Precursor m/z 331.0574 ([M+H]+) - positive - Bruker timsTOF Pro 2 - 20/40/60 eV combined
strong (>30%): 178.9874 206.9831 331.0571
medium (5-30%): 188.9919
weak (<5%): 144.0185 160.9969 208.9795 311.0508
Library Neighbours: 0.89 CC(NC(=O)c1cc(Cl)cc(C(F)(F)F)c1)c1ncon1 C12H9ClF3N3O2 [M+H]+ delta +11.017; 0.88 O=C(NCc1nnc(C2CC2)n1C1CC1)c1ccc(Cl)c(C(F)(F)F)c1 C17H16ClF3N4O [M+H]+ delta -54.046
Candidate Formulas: C13H10ClF3N4O (+1.8 ppm), C11H6F4N6O2 (+3.9 ppm), C10H8F2N6O5 (-7.0 ppm); 103 CHNOPSFCl formulas within 10 ppm
Formula: C13H10ClF3N4O
Fragments: 206.9831 C8H3ClF3O+; 188.9919 C8H4ClF2O+; 178.9874 C7H3ClF3+
Rdbe: 9
Groups: amide; benzene ring; trifluoromethyl; aryl chloride
Smiles: O=C(c1cc(Cl)cc(C(F)(F)F)c1)N1CCn2cnnc2C1
Name: 7-[3-chloro-5-(trifluoromethyl)benzoyl]-5H,6H,7H,8H-[1,2,4]triazolo[4,3-a]pyrazine
